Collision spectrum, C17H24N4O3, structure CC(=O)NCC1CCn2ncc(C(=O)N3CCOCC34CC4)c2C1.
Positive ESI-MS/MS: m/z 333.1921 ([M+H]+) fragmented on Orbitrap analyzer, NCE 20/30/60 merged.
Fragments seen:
Dominant (30-100%): 238.1186 202.0974 [C11H12N3O+] 161.0709 [C9H9N2O+] 220.1082 [C11H14N3O2+] | Intermediate (5-30%): 145.0759 [C9H9N2+] 173.0711 [C10H9N2O+] 333.1911 [C17H25N4O3+] 132.0807 | Minor (0-5%): 174.0662 [C9H8N3O+] 133.0759 [C8H9N2+] 55.0542 [C4H7+] 131.0603 [C8H7N2+] 160.0756 188.0705 106.0651 [C7H8N+] 135.0914 [C8H11N2+] 178.0976 [C9H12N3O+]
